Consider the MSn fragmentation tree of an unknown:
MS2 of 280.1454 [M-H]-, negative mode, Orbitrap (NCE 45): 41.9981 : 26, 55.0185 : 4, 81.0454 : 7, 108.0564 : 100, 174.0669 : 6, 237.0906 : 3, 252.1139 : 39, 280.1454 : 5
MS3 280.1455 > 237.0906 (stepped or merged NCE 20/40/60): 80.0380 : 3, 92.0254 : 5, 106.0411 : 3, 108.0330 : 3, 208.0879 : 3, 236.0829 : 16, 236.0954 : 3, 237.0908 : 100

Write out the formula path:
C17H18N3O- -(C3H7)-> C14H11N3O-
Formula: C17H19N3O
Smiles: Cc1ncc(NC(=O)C2(Cc3ccccc3)CCC2)cn1
